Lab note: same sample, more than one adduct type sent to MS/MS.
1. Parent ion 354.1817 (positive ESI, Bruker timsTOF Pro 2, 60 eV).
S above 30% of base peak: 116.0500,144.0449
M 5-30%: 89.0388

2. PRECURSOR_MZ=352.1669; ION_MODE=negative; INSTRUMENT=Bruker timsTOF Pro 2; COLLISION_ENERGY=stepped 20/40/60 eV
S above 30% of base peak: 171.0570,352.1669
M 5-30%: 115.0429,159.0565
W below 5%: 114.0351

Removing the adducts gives 353.1744 from 354.1817 as [M+H]+; 353.1742 from 352.1669 as [M-H]-.
1. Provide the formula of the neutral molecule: C20H23N3O3
2. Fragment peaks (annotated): from the [M-H]- precursor, 171.0570 C10H7N2O-, 159.0565 C9H7N2O-, 115.0429 C8H5N-, 114.0351 C8H4N-
3. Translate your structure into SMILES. c12cc[nH]c1cc(C(=O)NCC(c1ccc(C)o1)N1CCOCC1)cc2
